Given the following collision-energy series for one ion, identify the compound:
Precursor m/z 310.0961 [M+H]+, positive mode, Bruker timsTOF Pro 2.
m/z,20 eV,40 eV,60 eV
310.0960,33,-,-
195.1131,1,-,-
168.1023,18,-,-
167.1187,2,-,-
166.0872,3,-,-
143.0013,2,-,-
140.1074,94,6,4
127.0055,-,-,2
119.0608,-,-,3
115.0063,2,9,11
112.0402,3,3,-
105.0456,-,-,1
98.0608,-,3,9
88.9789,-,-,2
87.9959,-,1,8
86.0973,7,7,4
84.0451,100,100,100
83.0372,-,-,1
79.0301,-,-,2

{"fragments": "140.1074 C8H14NO+, 84.0451 C4H6NO+", "formula": "C14H16ClN3O3", "smiles": "CC(C)CN1CC(c2nc(-c3ccc(Cl)o3)no2)CC1=O"}
